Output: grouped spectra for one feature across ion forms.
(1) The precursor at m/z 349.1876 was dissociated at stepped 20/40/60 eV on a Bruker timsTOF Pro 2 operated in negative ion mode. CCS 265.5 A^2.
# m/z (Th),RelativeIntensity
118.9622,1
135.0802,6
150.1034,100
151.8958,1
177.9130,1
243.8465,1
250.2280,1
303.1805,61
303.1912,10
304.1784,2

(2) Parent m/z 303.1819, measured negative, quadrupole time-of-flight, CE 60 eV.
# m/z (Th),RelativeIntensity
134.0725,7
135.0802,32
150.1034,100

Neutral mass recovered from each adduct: 304.1894 from 349.1876 as [M+HCOO]-, 304.1892 from 303.1819 as [M-H]-.
1. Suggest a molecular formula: C16H24N4O2
2. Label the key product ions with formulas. from the [M+HCOO]- precursor, 303.1805 C16H23N4O2-, 150.1034 C8H12N3-
3. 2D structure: n1cc(NC(=O)CCNC(=O)C2CC2C)cnc1C(C)(C)C
